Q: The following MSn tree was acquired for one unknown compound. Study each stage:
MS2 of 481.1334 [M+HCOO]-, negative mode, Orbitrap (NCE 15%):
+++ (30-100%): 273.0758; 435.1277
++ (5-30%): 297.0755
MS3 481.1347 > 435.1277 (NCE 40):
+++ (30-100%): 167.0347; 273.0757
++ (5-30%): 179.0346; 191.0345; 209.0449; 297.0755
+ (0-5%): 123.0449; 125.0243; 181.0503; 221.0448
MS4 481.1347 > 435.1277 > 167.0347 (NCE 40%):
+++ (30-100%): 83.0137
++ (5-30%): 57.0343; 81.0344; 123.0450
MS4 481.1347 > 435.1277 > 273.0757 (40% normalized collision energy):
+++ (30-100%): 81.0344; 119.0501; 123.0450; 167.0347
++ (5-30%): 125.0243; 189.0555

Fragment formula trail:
C22H25O12- -(CH2O2)-> C21H23O10- -(C13H16O6)-> C8H7O4-
C22H25O12- -(CH2O2)-> C21H23O10- -(C6H10O5)-> C15H13O5-
Formula	C21H24O10
Np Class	Shikimates and Phenylpropanoids; Flavonoids; Chalcones
Name	Trilobatin
Smiles	O=C(CCc1ccc(O)cc1)c1c(O)cc(OC2OC(CO)C(O)C(O)C2O)cc1O
